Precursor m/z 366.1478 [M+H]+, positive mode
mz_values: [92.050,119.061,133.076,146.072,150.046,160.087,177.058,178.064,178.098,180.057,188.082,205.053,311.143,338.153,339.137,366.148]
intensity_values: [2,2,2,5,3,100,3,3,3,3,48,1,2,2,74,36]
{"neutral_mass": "365.1400", "formula": "C18H16FN7O", "rdbe": "14", "groups": "amide; benzene ring; pyridine; pyrazole; aryl fluoride", "smiles": "c1(C)nn(C)c2nc(C)cc(C(=O)Nc3ccc(-n4cncn4)c(F)c3)c12", "instrument": "Bruker timsTOF Pro 2", "collision_energy": "40 eV", "ccs": "196.2"}
